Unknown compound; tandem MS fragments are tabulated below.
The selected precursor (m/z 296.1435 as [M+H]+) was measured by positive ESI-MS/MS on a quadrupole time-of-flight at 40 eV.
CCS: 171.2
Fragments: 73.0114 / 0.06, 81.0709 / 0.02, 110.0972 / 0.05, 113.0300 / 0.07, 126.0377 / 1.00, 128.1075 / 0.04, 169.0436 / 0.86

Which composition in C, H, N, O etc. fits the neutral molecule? C14H21N3O2S
Give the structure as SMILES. C1CC2(CCN(C(=O)NCCc3nc(C)cs3)CC2)O1
